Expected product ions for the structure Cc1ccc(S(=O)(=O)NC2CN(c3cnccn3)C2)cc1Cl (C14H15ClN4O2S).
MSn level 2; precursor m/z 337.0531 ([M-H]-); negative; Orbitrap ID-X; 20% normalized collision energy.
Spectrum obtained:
188.9774	33
230.0039	260
337.0522	999
